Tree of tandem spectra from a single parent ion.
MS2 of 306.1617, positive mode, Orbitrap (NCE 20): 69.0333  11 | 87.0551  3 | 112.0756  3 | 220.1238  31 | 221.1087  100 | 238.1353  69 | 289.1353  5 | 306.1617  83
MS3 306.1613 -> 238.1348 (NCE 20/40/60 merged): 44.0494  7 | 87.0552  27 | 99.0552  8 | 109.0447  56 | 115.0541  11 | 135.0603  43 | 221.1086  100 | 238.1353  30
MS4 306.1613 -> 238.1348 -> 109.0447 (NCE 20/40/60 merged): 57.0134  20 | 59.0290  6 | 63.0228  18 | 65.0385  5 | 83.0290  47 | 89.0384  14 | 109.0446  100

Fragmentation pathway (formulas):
C16H21FN3O2+ -(C4H4O)-> C12H17FN3O+ -(C5H11N3O)-> C7H6F+
1. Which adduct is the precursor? [M+H]+
2. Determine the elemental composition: C16H20FN3O2
3. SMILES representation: O=C(NCC(Cc1cccc(F)c1)N1CCNC1=O)C1CC1
